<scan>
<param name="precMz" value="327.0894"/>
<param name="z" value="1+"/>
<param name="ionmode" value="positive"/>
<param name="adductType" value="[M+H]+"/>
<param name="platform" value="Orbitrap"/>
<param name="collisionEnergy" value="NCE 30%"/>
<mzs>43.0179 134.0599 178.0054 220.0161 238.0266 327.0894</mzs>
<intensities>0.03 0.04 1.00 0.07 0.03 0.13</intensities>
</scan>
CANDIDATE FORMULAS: C18H15ClN2O2 (-0.3 ppm), C14H13F3N4S (+2.5 ppm), C12H19FO7S (-4.4 ppm), C11H12ClFN8O (+4.5 ppm); 36 CHNOPSFCl formulas within 5 ppm
FORMULA: C18H15ClN2O2
FRAGMENTS: 220.0161 C11H7ClNO2+, 178.0054 C9H5ClNO+, 134.0599 C8H8NO+
SMILES: Cc1onc(-c2ccccc2Cl)c1C(=O)N(C)c1ccccc1
